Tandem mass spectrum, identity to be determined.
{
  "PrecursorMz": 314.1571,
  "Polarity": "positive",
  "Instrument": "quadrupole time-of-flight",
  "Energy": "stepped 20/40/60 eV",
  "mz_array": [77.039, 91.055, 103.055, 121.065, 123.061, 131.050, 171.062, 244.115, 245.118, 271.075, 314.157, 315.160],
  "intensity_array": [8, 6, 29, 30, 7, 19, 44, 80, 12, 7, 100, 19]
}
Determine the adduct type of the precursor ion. [M+H]+
Determine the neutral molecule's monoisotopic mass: 313.1489
Proposed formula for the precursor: C16H22F2NO3+
Label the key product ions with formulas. 244.115 C12H16F2NO2+, 171.062 C9H9F2O+, 131.050 C9H7O+, 103.055 C8H7+, 77.039 C6H5+
Label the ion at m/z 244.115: C12H16F2NO2+
Product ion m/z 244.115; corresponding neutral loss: C4H6O
Characteristic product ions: 91.055 = benzyl/tropylium; 77.039 = phenyl
Based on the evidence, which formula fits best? C16H21F2NO3
Anyone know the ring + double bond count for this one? 6
Functional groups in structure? tertiary amine, benzene ring, morpholine
Proposed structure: FC(F)Oc1cccc(C2CN(CC3CCOC3)CCO2)c1
